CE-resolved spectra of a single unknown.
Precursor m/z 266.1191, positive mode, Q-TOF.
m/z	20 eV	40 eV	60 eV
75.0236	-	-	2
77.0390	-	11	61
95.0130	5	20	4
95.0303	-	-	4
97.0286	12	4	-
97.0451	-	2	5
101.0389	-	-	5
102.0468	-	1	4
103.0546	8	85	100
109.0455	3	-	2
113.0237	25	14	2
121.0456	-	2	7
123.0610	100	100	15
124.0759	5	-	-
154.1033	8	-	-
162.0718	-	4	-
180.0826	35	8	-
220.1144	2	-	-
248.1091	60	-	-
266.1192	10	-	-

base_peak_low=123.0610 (C8H8F+); base_peak_high=103.0546 (C8H7+)
1. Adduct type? [M+H]+
2. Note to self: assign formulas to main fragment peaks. 248.1091 C14H15FNO2+; 180.0826 C10H11FNO+; 123.0610 C8H8F+; 113.0237 C5H5O3+; 103.0546 C8H7+; 97.0286 C5H5O2+; 95.0130 C5H3O2+; 77.0390 C6H5+
3. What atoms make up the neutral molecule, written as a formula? C14H16FNO3
4. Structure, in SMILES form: CN(CCc1ccc(F)cc1)C(=O)C1(C(=O)O)CC1
5. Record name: 1-{[2-(4-fluorophenyl)ethyl](methyl)carbamoyl}cyclopropane-1-carboxylic acid
